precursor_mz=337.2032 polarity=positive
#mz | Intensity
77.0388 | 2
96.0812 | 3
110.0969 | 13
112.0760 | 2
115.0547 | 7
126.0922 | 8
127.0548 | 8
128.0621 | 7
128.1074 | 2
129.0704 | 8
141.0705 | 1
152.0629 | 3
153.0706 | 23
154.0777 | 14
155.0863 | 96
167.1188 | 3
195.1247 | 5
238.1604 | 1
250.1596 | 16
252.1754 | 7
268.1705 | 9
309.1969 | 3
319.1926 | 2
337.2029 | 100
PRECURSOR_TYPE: [M+H]+
Candidate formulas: C20H24N4O (+2.7 ppm), C12H25F5N4O (+3.2 ppm), C14H26F2N4O3 (-4.1 ppm), C12H28N6O3S (+4.7 ppm), C13H29N4O4P (+9.8 ppm); 25 CHNOPSFCl formulas within 10 ppm
What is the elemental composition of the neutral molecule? C20H24N4O
Structure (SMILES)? OC1(Cn2ccnn2)CCCN(CCc2ccc3ccccc3c2)C1
Instrument: Bruker timsTOF Pro 2
CE: 20/40/60 eV combined
Collision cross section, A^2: 176.2
